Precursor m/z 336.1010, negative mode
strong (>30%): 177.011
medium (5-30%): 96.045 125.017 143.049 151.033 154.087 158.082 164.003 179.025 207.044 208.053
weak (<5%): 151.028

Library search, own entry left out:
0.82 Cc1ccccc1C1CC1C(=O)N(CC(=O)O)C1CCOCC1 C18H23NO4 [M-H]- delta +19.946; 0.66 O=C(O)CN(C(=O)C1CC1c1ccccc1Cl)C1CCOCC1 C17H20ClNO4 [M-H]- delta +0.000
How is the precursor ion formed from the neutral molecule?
[M-H]-
Formulas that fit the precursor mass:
C17H20ClNO4 (+0.6 ppm), C15H22ClF2NOS (+1.2 ppm), C15H19ClF3NO2 (+7.8 ppm), C8H21F2N5O3S2 (+8.6 ppm), C12H16N7O3P (+9.1 ppm); 69 CHNOPSFCl formulas within 10 ppm
Molecular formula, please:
C17H20ClNO4
Main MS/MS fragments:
208.053 C11H11ClNO-, 179.025 C10H8ClO-, 177.011 C10H6ClO-, 164.003 C9H5ClO-, 151.033 C9H8Cl-
What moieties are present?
carboxylic acid, amide, benzene ring, aryl chloride
Any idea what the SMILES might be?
O=C(O)CN(C(=O)C1CC1c1cccc(Cl)c1)C1CCOCC1
Which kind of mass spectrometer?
Bruker timsTOF Pro 2
Energy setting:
40 eV
Collision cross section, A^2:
193.8
